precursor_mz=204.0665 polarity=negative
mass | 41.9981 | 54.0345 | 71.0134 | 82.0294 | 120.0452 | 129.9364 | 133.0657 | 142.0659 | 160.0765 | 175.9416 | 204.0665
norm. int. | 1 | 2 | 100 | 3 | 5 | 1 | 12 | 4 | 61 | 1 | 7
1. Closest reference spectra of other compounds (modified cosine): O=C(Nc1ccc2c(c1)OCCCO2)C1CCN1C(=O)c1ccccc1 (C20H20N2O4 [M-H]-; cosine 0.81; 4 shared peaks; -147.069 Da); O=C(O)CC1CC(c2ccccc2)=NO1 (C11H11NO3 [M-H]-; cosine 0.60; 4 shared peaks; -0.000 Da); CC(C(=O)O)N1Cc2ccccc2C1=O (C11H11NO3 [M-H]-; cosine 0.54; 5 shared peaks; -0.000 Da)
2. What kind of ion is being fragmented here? [M-H]-
3. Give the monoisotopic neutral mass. 205.0739
4. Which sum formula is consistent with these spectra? C11H11NO3
5. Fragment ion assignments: 160.0765 C10H10NO-, 133.0657 C9H9O-, 71.0134 C3H3O2-
6. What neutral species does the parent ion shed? CO2 (carbon dioxide) to 160.0765
7. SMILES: OC(=O)C1CCN1C(=O)c1ccccc1
8. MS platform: Orbitrap ID-X
9. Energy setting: NCE 20%
